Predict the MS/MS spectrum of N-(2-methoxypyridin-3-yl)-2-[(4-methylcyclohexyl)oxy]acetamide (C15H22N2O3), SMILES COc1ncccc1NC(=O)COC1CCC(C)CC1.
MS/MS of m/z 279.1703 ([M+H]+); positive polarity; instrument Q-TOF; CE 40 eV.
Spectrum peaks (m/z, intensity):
82.052/4.3%
95.037/5.2%
107.061/13.3%
108.045/3.2%
109.077/4.7%
110.048/100.0%
121.040/5.2%
125.072/61.0%
135.056/8.7%
137.035/25.0%
137.072/66.7%
183.077/16.6%
Collision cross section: 173.6
